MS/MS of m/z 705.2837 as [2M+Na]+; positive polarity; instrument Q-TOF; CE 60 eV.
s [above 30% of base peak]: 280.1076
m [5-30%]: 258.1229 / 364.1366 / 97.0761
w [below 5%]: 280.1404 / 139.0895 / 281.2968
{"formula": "C17H19N5O3", "fragments": "258.1229 C14H16N3O2+; 97.0761 C5H9N2+", "smiles": "Cc1noc(C2CN(C(=O)COc3ccccc3C#N)CCN2C)n1", "name": "2-{2-[4-methyl-3-(3-methyl-1,2,4-oxadiazol-5-yl)piperazin-1-yl]-2-oxoethoxy}benzonitrile"}
